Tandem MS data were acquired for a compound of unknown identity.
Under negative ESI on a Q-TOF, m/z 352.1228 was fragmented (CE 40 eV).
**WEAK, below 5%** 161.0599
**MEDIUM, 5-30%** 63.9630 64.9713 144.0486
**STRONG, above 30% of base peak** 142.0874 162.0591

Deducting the [M-H]- adduct from the precursor gives 352.1228 + 1.0073 = 353.1301 Da.
Accurate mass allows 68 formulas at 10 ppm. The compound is C17H23NO5S (+1.1 ppm, 7 rings plus double bonds).
Subformula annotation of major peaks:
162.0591 C6H12NO2S-, loss of C11H10O3
144.0486 C6H10NOS-, loss of C11H12O4
142.0874 C7H12NO2-, loss of C10H10O3S
64.9713 HO2S-, loss of C17H21NO3
63.9630 O2S-, loss of C17H22NO3
Cleavage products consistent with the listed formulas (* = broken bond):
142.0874 *N1CCCCC1CC(=O)O
Annotation: c1c(CCS(=O)(=O)N2CCCCC2CC(=O)O)ccc2c1CCO2, C17H23NO5S
